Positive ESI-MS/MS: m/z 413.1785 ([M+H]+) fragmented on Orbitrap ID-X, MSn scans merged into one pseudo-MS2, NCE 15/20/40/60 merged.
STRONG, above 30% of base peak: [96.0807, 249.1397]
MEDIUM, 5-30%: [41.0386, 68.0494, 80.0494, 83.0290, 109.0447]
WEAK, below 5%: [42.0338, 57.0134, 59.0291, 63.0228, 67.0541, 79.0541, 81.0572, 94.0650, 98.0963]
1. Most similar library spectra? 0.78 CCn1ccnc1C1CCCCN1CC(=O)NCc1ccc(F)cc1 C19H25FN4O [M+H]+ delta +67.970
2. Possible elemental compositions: C22H22F2N4O2 (+0.3 ppm), C24H28O4S (+1.0 ppm), C14H26F2N6O4S (+1.9 ppm); 70 CHNOPSFCl formulas within 5 ppm
3. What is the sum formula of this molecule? C22H22F2N4O2
4. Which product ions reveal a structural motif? 109.0447 = fluorobenzyl
5. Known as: 2-{2-[3-(4-FLUOROPHENYL)-1,2,4-OXADIAZOL-5-YL]PIPERIDIN-1-YL}-N-[(4-FLUOROPHENYL)METHYL]ACETAMIDE
6. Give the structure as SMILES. O=C(CN1CCCCC1c1nc(-c2ccc(F)cc2)no1)NCc1ccc(F)cc1
